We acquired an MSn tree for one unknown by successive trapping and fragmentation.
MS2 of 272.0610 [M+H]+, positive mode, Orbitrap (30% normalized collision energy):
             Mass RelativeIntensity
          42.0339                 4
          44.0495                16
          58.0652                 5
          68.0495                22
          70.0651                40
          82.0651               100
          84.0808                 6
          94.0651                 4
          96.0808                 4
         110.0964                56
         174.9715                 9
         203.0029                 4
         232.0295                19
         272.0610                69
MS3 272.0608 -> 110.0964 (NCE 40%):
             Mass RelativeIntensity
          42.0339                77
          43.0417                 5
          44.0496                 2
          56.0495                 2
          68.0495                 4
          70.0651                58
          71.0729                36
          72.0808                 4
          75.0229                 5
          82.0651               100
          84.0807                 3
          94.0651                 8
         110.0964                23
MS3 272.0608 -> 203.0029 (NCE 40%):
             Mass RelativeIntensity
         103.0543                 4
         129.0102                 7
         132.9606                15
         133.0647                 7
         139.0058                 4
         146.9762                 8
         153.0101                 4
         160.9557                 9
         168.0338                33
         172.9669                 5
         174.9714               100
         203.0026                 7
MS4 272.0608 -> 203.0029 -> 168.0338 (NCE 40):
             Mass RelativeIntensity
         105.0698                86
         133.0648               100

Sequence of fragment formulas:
C13H16Cl2NO+ -(C6H4Cl2O)-> C7H12N+
C13H16Cl2NO+ -(C4H7N)-> C9H9Cl2O+ -(Cl)-> C9H9ClO+
1. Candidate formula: C13H15Cl2NO
2. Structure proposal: C#CCN(C)CCCOc1ccc(Cl)cc1Cl
3. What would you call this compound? Clorgiline
